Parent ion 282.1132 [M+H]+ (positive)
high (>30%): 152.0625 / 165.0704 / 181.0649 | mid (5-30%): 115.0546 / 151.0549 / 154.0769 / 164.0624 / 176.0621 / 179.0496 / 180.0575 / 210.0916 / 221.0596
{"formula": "C17H15NO3", "smiles": "CNC(=O)c1cc2cccc(-c3ccccc3OC)c2o1", "instrument": "Bruker timsTOF Pro 2", "collision_energy": "60 eV", "ccs": "165.2"}
